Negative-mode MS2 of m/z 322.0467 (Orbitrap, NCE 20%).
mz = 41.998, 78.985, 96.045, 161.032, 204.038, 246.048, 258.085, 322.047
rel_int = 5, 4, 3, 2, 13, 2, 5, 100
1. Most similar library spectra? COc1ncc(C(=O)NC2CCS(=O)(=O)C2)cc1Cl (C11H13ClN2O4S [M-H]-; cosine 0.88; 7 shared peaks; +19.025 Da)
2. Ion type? [M-H]-
3. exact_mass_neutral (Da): 323.0551
4. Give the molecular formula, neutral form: C11H12F3N3O3S
5. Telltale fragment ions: 41.998 = cyanate
6. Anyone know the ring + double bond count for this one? 6
7. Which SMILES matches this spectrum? Cc1nc(C(=O)NC2CCS(=O)(=O)C2)cc(C(F)(F)F)n1
